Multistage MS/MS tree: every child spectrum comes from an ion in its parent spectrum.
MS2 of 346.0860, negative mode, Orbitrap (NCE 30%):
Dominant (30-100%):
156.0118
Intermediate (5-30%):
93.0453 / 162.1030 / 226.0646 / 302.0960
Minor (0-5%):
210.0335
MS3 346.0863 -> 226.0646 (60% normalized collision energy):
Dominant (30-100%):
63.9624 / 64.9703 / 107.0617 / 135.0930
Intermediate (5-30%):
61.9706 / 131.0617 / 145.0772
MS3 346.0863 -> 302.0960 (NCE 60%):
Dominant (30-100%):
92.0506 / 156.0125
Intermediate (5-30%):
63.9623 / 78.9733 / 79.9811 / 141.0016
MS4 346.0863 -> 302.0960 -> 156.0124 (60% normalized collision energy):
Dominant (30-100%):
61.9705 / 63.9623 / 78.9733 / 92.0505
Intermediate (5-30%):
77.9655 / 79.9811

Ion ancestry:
C16H16N3O4S- -(C7H4O2)-> C9H12N3O2S-
C16H16N3O4S- -(CO2)-> C15H16N3O2S- -(C9H10N2)-> C6H6NO2S-
1. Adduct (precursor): [M-H]-
2. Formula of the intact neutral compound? C16H17N3O4S
3. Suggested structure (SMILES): Cc1ncc2c(n1)CCC(NS(=O)(=O)c1cccc(C(=O)O)c1)C2
